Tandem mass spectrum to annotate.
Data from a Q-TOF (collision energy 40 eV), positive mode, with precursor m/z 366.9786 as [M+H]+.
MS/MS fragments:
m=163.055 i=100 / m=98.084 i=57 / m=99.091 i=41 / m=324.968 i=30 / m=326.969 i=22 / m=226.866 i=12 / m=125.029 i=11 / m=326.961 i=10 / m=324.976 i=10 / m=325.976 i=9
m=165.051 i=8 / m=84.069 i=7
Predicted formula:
C11H15BrN2O3S2
Any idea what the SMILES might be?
CC(=O)N1CCCN(S(=O)(=O)c2ccc(Br)s2)CC1
